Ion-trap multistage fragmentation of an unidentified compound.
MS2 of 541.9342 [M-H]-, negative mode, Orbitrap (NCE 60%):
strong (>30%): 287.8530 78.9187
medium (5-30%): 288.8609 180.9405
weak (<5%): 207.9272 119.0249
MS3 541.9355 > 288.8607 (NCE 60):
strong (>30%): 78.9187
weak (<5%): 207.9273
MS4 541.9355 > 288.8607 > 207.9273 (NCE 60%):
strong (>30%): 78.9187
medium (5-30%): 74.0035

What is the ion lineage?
C22H14Br2N3O4- -(C15H11NO3)-> C7H3Br2N2O- -(BrH2)-> C7HBrN2O-
{"formula": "C22H15Br2N3O4", "class": "Diphenylethers", "smiles": "c1c(-c2noc(C(=O)NCc3ccc(Oc4ccccc4)cc3)n2)cc(Br)c(O)c1Br"}
